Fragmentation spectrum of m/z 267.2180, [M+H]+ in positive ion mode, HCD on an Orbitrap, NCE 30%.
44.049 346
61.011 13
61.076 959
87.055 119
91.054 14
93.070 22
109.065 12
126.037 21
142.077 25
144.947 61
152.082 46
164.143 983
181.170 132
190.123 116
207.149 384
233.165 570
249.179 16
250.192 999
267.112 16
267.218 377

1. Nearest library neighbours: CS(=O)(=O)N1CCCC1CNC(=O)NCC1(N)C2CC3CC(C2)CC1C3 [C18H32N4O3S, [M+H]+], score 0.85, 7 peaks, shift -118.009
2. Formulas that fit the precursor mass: C14H26N4O (+0.2 ppm), C11H27FN4O2 (-4.1 ppm)
3. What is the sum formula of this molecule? C14H26N4O
4. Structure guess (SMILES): C1C2CC3CC(C2)C(N)(CNC(=O)NCCN)C1C3
